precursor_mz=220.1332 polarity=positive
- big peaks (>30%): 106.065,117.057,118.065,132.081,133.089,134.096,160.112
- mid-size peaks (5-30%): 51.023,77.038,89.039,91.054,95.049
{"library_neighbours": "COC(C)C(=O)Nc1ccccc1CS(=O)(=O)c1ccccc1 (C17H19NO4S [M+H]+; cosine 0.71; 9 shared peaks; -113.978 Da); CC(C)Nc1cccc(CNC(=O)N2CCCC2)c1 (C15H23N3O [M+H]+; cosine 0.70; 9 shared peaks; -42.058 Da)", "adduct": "[M+H]+", "neutral_mass": "219.1259", "candidate_formulas": "C13H17NO2 (0.0 ppm), C6H17N7S (-3.2 ppm), C8H18ClN5 (+3.9 ppm)", "formula": "C13H17NO2", "fragments": "160.112 C11H14N+; 133.089 C9H11N+; 132.081 C9H10N+; 117.057 C8H7N+; 106.065 C7H8N+", "diagnostic_ions": "91.054 = benzyl/tropylium; 77.038 = phenyl", "smiles": "CC(CC(=O)O)N1CCCc2ccccc21", "name": "3-(1,2,3,4-tetrahydroquinolin-1-yl)butanoic acid", "instrument": "Orbitrap ID-X, MSn scans merged into one pseudo-MS2", "collision_energy": "stepped or merged NCE 20/30/40/60"}
